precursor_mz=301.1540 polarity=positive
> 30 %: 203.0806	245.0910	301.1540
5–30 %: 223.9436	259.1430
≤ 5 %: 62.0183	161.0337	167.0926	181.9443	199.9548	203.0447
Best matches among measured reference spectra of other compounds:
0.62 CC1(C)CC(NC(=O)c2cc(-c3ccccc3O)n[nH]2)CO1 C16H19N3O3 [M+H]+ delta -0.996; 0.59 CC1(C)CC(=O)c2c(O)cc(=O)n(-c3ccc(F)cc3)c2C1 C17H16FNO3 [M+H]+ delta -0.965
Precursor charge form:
[M+H]+
Monoisotopic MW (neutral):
300.1465
Which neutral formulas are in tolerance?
C13H24F3O2P (+0.4 ppm), C12H21ClN6O (+0.6 ppm), C10H26ClN4O2P (-4.9 ppm); 15 CHNOPSFCl formulas within 5 ppm
Give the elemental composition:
C12H21ClN6O
Identify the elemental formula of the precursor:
C12H22ClN6O+
Main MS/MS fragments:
259.1430 C10H20ClN6+; 245.0910 C8H14ClN6O+; 203.0806 C6H12ClN6+
Detected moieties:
amide, aryl chloride
Predicted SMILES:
CCCCN(NC(C)=O)c1nc(Cl)nc(NC(C)C)n1
Instrument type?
Orbitrap ID-X
Which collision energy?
NCE 20
